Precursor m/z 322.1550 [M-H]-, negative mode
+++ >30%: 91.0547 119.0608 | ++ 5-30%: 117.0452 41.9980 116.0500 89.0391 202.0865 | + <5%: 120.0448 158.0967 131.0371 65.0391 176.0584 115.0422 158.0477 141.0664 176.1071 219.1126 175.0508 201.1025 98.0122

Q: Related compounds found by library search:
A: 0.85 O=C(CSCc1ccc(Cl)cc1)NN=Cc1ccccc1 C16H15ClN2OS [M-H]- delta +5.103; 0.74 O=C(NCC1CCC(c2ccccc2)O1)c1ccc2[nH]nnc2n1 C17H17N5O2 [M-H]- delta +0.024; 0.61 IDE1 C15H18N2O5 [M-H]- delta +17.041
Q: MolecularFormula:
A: C19H21N3O2
Q: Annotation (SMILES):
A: CC(C)C(NC(=O)c1ccccc1)C(=O)NN=Cc1ccccc1
Q: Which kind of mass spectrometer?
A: Orbitrap ID-X
Q: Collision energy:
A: NCE 60%
